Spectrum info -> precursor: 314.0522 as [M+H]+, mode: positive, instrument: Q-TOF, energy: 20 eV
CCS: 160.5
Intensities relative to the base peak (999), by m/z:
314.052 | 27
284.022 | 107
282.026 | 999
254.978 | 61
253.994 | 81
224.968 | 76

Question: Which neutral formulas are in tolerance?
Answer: C6H12F4N3O5P (-0.5 ppm), C13H15NO4S2 (+2.2 ppm), C10H14Cl2F5N (+8.2 ppm), C12H8N7O2P (-8.9 ppm), C13H12FNO5S (+9.3 ppm); 68 CHNOPSFCl formulas within 10 ppm
Question: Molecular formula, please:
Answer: C13H15NO4S2
Question: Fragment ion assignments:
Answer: 282.026 C12H12NO3S2+, 253.994 C10H8NO3S2+, 224.968 C9H5O3S2+
Question: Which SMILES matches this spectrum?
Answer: CCN(C)S(=O)(=O)c1c(C(=O)OC)sc2ccccc12
